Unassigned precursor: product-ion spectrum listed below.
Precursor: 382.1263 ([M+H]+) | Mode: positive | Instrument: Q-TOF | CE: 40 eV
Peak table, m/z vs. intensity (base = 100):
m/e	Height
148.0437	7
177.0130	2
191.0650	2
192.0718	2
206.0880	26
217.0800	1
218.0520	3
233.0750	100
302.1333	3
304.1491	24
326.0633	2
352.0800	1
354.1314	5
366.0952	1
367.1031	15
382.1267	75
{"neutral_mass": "381.1181", "fragments": "367.1031 C16H21N3O3S2+; 304.1491 C16H22N3OS+; 233.0750 C12H13N2OS+; 206.0880 C11H14N2S+; 148.0437 C5H10NO2S+", "formula": "C17H23N3O3S2", "rdbe": "8", "smiles": "CC(C)(C)c1nc2ccc(NC(=O)C3CCCN3S(C)(=O)=O)cc2s1"}
